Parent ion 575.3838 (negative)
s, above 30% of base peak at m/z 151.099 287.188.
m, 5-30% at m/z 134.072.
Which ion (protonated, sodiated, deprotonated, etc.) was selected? [2M-H]-. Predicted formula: C16H24N4O. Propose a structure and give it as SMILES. C1C2CCC(C(=O)N3CCC(c4nnc[nH]4)CC3)CCC12. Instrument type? Bruker timsTOF Pro 2. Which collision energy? 60 eV. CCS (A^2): 255.3.
